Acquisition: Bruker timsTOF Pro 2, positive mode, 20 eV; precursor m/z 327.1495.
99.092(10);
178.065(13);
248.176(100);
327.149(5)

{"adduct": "[M+H]+", "neutral_mass": "326.1413", "candidate_formulas": "C11H23FN4O4S (-0.6 ppm), C11H20F6N2O2 (-2.1 ppm), C14H28ClO4P (+2.6 ppm), C14H22N4O3S (+2.9 ppm); 42 CHNOPSFCl formulas within 10 ppm", "formula": "C14H22N4O3S", "precursor_ion": "C14H23N4O3S+", "smiles": "Cc1cc(C)cc(NC(=O)CN2CCN(S(N)(=O)=O)CC2)c1"}
